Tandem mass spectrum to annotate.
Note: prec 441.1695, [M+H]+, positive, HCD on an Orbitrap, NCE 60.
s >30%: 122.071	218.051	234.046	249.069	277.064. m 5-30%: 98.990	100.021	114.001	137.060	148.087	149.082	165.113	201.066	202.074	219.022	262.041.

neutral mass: 440.1631
formula: C21H24N6O3S
rdbe: 13
smiles: COc1ccc(OC)c(Nc2nc(CC(=O)N3CCN(c4ncccn4)CC3)cs2)c1
